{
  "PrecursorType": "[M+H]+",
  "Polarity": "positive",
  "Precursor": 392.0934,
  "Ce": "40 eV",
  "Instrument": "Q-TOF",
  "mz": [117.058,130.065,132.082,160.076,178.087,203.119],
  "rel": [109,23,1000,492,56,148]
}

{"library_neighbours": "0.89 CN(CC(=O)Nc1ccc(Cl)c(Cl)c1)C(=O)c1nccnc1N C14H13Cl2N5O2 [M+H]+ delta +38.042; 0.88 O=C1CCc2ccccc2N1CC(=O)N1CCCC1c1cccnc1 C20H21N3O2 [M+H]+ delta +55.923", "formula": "C19H19Cl2N3O2", "smiles": "CN(CC(=O)Nc1c(Cl)cccc1Cl)C(=O)C1CCCc2cccnc21"}
